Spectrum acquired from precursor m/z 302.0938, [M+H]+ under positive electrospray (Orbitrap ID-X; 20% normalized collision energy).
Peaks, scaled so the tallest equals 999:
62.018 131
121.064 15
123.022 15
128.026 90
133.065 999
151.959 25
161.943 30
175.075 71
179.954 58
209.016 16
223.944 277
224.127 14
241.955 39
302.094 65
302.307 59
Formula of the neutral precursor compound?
C17H16ClNO2
Title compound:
N-(2-chlorophenyl)-3-(2,3-dihydro-1-benzofuran-5-yl)propanamide
Annotation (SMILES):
O=C(CCc1ccc2c(c1)CCO2)Nc1ccccc1Cl
